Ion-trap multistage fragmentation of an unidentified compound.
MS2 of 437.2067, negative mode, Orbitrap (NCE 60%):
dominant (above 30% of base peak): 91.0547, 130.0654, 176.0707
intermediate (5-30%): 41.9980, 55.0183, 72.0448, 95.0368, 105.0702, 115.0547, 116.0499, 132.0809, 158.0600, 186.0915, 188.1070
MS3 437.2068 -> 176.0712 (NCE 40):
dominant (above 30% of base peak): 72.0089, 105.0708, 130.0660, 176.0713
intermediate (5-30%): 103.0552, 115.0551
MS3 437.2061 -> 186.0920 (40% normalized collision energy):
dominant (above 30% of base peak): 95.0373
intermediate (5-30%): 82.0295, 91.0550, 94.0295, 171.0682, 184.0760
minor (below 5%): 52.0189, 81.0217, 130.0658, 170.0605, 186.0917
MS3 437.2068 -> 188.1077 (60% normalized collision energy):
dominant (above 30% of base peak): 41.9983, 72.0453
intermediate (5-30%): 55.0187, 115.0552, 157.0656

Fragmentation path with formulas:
C25H29N2O5- -(C15H19NO3)-> C10H10NO2-
C25H29N2O5- -(C13H17NO4)-> C12H12NO-
C25H29N2O5- -(C13H15NO4)-> C12H14NO-
ADDUCT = [M-H]-
FORMULA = C25H30N2O5
CLASS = Organic acids and derivatives > Carboxylic acids and derivatives > Amino acids, peptides, and analogues
NAME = quinapril
SMILES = CCOC(=O)C(CCc1ccccc1)NC(C)C(=O)N1Cc2ccccc2CC1C(=O)O
